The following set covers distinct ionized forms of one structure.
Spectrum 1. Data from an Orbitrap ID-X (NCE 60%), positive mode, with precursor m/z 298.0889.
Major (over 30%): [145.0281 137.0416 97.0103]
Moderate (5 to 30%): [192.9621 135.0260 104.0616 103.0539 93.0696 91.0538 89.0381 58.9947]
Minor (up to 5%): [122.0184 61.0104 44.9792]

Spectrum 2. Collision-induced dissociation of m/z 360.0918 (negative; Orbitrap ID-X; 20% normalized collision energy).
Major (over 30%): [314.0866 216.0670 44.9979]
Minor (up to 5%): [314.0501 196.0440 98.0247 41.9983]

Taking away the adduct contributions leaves 315.0922 from 298.0889 as [M+H-H2O]+; 315.0936 from 360.0918 as [M+HCOO]-.
Write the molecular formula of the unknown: C17H17NO3S. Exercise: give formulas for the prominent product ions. from the [M+H-H2O]+ precursor, 145.0281 C9H5O2+, 137.0416 C8H9S+, 135.0260 C8H7S+, 103.0539 C8H7+, 97.0103 C5H5S+. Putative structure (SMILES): CC(O)(CNC(=O)c1cc2ccccc2o1)Cc1ccsc1.
